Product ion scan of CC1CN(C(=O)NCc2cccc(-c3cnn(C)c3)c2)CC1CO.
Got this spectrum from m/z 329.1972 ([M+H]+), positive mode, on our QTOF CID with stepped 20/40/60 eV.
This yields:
mass/charge    I(rel)         Ion
98.097         13             C6H12N+
103.055        21
116.108        100            C6H14NO+
130.065        13
142.087        16             C7H12NO2+
144.081        8
155.061        25             C10H7N2+
171.092        95             C11H11N2+
329.198        75             C18H25N4O2+
